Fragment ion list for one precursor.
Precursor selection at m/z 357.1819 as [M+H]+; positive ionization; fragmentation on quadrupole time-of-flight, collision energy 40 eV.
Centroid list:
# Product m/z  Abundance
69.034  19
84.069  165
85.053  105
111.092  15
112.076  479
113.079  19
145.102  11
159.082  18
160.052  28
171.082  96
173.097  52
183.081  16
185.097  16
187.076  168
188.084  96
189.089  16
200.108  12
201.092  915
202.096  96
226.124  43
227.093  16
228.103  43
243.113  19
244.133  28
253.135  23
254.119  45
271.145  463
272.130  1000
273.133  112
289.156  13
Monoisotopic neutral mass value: 356.1736
What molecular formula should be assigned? C20H24N2O4
Give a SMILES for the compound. O=C(COc1ccc2oc3c(c2c1)CCCC3)NCCNC(=O)C1CC1
